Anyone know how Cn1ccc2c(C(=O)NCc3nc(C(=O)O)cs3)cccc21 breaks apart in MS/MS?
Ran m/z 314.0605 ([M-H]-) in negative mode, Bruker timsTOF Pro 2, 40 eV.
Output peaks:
70.9853 [100%]
71.9915 [97%]
112.0102 [74%]
155.0649 [17%]
197.0741 [58%]
229.0445 [28%]
229.0488 [30%]
230.0470 [17%]
